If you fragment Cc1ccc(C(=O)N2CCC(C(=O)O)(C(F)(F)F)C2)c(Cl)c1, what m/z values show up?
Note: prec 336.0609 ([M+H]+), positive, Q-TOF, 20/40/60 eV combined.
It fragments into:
89.039 | 6
99.000 | 3
125.016 | 27
153.011 | 100
336.061 | 28
